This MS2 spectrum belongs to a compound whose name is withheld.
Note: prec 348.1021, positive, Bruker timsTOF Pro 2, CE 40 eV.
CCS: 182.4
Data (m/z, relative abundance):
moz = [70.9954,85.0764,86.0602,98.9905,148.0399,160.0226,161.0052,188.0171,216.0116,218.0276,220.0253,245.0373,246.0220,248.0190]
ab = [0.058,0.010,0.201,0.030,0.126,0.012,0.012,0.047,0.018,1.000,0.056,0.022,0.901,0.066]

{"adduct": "[M+H]+", "formula": "C16H17N3O4S", "smiles": "NC(=O)CCCNC(=O)Cc1csc(-c2ccc3c(c2)OCO3)n1"}
